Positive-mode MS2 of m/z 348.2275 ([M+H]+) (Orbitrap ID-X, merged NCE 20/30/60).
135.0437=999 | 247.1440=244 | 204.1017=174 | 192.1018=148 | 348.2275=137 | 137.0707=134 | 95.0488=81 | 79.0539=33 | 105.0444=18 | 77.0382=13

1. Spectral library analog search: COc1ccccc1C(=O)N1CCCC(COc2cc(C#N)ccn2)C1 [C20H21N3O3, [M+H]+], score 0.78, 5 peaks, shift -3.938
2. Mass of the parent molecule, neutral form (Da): 347.2209
3. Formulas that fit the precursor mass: C9H27F2N9O3 (-0.8 ppm), C17H31F2N3S (-1.3 ppm), C14H29F4N3O2 (+1.8 ppm), C19H29N3O3 (-1.9 ppm), C19H32ClF2N (+3.1 ppm); 9 CHNOPSFCl formulas within 5 ppm
4. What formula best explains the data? C19H29N3O3
5. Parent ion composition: C19H30N3O3+
6. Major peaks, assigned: 247.1440 C14H19N2O2+, 204.1017 C12H14NO2+, 192.1018 C11H14NO2+, 137.0707 C7H9N2O+, 135.0437 C8H7O2+, 95.0488 C6H7O+, 79.0539 C6H7+
7. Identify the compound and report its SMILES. CCN(CC)C(=O)CN1CCCN(C(=O)c2ccccc2OC)CC1
